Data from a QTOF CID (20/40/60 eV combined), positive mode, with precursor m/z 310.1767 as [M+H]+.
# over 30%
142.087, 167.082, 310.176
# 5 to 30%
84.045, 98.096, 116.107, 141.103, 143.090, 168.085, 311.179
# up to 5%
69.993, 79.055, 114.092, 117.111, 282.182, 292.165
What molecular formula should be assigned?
C15H23N3O4
Structure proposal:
CC1CN(C(=O)C(=O)Nc2cc(C(C)(C)C)on2)CC(C)O1
Structure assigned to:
N-(5-tert-butyl-1,2-oxazol-3-yl)-2-(2,6-dimethylmorpholin-4-yl)-2-oxoacetamide
